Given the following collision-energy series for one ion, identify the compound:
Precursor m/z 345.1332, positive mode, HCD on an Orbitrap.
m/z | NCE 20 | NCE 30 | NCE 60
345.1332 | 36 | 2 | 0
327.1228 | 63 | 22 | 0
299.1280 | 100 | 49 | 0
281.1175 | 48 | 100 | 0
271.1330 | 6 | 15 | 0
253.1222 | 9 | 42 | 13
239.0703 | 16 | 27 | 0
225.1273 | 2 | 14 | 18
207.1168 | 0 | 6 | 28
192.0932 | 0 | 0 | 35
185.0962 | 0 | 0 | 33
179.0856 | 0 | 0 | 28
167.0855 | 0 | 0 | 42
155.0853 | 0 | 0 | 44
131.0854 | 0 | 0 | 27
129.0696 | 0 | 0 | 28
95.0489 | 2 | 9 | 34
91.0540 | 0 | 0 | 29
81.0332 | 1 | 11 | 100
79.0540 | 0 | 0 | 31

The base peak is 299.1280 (C18H19O4+) when the collision energy is low and 81.0332 (C5H5O+) when it is high.
{"adduct": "[M+H]+", "formula": "C19H20O6", "smiles": "CC1C(O)C2OC(=O)C3=C2C(CCC3)C12CC(c1ccoc1)OC2=O", "name": "Teucrin A"}
